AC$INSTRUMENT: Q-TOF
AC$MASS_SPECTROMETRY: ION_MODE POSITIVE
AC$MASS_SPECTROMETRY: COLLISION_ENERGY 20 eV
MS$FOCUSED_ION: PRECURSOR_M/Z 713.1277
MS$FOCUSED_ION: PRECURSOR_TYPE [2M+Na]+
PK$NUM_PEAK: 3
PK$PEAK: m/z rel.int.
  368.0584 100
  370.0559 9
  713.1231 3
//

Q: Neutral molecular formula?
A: C14H16FNO6S
